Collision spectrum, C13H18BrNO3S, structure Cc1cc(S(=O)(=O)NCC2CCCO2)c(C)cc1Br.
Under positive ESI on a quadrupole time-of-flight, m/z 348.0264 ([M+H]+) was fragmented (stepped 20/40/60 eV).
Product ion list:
182.981 [0.643] C8H8Br+
164.038 [0.198] C5H10NO3S+
104.063 [1.000] C8H8+
103.055 [0.493] C8H7+
85.065 [0.225] C5H9O+
84.081 [0.624] C5H10N+
78.047 [0.316]
Collision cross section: 168.7
